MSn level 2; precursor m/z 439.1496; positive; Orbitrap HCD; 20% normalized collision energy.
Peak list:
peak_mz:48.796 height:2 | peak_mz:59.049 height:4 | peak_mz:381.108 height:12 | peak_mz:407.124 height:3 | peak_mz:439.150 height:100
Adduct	[M+H]+
Neutral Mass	438.1427
Formula	C23H22N2O7
Precursor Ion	C23H23N2O7+
Fragments	407.124 C22H19N2O6+, 381.108 C20H17N2O6+, 59.049 C3H7O+
Neutral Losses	CH4O (methanol) to 407.124
Groups	methoxy, benzene ring, pyrimidine
Smiles	c1(OC)cc(-c2nc3oc4ccccc4c(=O)c3c(=O)n2CCOC)cc(OC)c1OC
